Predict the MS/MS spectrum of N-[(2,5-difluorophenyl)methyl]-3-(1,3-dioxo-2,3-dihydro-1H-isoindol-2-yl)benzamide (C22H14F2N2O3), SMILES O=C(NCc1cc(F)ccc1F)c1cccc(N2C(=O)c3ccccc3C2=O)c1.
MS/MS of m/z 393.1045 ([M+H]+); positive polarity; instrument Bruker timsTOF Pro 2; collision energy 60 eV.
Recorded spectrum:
* 127.036,100% (C7H5F2+)
* 101.020,7%
* 222.055,7% (C14H8NO2+)
* 107.029,6% (C7H4F+)
* 166.066,5%
* 194.060,3% (C13H8NO+)
* 130.029,3% (C8H4NO+)
* 77.039,2% (C6H5+)
CCS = 194.7
